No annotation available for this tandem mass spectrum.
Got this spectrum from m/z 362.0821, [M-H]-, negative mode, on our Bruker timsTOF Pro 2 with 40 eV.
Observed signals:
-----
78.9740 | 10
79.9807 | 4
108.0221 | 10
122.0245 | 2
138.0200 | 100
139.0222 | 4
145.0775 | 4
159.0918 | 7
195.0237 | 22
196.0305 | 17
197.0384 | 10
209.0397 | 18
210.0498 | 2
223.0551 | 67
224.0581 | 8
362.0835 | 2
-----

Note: [M-H]- assumed; M = 362.0821 + 1.0073 = 363.0894 Da.
Accurate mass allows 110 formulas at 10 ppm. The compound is C16H17N3O5S (+1.3 ppm, 10 rings plus double bonds).
MS2 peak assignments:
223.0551 C10H11N2O2S-, loss of C6H5NO3
209.0397 C9H9N2O2S-, loss of C7H7NO3
197.0384 C8H9N2O2S-, loss of C8H7NO3
195.0237 C8H7N2O2S-, loss of C8H9NO3
159.0918 C10H11N2-, loss of C6H5NO5S
138.0200 C6H4NO3-, loss of C10H12N2O2S
78.9740 HNO2S-, loss of C16H15N2O3
Verdict: C1CN(CCOc2ccccc2[N+](=O)[O-])c2ccc(S(N)(=O)=O)cc21 (formula C16H17N3O5S).
